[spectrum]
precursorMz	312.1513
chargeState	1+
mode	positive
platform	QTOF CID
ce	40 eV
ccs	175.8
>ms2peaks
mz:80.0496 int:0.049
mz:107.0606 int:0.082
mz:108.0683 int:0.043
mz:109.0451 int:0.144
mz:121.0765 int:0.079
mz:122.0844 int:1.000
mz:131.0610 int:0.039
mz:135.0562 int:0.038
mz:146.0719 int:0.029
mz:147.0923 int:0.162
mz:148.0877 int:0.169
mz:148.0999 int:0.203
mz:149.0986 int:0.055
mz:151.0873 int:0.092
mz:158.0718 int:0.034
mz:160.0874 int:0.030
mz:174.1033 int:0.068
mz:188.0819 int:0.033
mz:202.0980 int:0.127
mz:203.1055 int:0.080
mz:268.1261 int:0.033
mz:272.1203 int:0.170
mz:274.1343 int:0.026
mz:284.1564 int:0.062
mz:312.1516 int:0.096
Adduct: [M+H]+
Neutral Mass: 311.1434
Precursor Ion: C18H19FN3O+
Fragments: 272.1203 C15H15FN3O+, 202.0980 C11H12N3O+, 151.0873 C8H11N2O+, 122.0844 C7H10N2+, 109.0451 C7H6F+
Diagnostic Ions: 109.0451 = fluorobenzyl
Formula: C18H18FN3O
Rdbe: 11
Groups: amide; aniline nitrogen; benzene ring; pyridine; aryl fluoride; alkyne
Smiles: C#CCN(Cc1ccc(F)cc1)C(=O)c1ccnc(N(C)C)c1
